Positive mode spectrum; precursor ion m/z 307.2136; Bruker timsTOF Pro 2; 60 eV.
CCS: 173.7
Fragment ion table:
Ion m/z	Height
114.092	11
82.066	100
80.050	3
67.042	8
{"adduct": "[M+H]+", "fragments": "114.092 C6H12NO+, 82.066 C5H8N+, 80.050 C5H6N+, 67.042 C4H5N+", "formula": "C16H26N4O2", "rdbe": "6", "smiles": "COC1CC(C(=O)N2CCC(Cn3cccn3)CC2)N(C)C1"}
